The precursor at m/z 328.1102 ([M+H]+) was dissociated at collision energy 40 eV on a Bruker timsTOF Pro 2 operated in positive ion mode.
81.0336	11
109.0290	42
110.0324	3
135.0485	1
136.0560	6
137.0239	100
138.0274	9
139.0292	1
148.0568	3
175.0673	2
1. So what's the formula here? C17H14FN3O3
2. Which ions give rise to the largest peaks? 137.0239 C7H5O3+, 81.0336 C5H5O+
3. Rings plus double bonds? 12
4. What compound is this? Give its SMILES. Cc1c(NC(=O)c2cc(O)cc(O)c2)cnn1-c1ccccc1F
